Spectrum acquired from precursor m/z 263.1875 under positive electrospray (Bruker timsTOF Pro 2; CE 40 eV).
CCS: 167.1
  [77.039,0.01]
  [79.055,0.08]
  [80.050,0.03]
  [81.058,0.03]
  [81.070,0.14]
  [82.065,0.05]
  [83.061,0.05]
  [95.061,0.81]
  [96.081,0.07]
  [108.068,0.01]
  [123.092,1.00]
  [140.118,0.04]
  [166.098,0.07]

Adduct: [M+H]+
Candidate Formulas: C11H23FN4O2 (-1.1 ppm), C14H22N4O (+3.3 ppm), C13H26O5 (+8.4 ppm), C7H19FN10 (+9.2 ppm), C11H26N4OS (-9.6 ppm); 8 CHNOPSFCl formulas within 10 ppm
Formula: C14H22N4O
Fragments: 166.098 C8H12N3O+, 123.092 C7H11N2+, 96.081 C6H10N+, 95.061 C5H7N2+, 83.061 C4H7N2+, 82.065 C5H8N+, 81.070 C6H9+, 79.055 C6H7+
Rdbe: 6
Smiles: CC(Cc1cnn(C)c1)NC(=O)NC1CC2CC2C1
